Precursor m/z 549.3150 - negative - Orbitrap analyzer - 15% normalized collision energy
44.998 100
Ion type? [M+HCOO]-. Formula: C24H40N8O4. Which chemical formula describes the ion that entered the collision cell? C25H41N8O6-. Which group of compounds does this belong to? Organic nitrogen compounds > Organonitrogen compounds > Amines. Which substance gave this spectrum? dipyridamole. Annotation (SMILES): OCCN(CCO)c1nc(N2CCCCC2)c2nc(N(CCO)CCO)nc(N3CCCCC3)c2n1. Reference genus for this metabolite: Prangos.
